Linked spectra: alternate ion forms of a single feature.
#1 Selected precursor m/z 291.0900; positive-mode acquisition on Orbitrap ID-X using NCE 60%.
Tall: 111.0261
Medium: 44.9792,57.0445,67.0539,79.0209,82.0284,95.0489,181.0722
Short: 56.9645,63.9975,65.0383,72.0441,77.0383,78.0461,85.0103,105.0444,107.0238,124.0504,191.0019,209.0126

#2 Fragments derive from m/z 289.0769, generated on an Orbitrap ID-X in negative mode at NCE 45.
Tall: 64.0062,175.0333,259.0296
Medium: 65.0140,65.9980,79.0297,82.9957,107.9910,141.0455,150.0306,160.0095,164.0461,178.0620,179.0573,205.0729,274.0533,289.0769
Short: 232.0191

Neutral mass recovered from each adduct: 290.0827 from 291.0900 as [M+H]+; 290.0842 from 289.0769 as [M-H]-.
1. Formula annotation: C13H14N4O2S
2. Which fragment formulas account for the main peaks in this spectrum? from the [M-H]- precursor, 274.0533 C12H10N4O2S-; 259.0296 C11H7N4O2S-; 205.0729 C9H9N4O2-; 179.0573 C7H7N4O2-; 82.9957 C4H3S-
3. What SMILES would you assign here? CC(Nc1c(C#N)c(=O)n(C)c(=O)n1C)c1ccsc1
